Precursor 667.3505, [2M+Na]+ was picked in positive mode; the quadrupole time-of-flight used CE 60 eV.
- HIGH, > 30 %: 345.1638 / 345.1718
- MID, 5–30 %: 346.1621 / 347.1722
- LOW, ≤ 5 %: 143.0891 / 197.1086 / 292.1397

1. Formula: C19H22N4O
2. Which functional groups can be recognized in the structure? amide; nitrile; benzene ring; pyrazole
3. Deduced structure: Cc1c(C(=O)NC2c3ccccc3CCC2C)cnn1CCC#N
4. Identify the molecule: 1-(2-cyanoethyl)-5-methyl-N-(2-methyl-1,2,3,4-tetrahydronaphthalen-1-yl)-1H-pyrazole-4-carboxamide
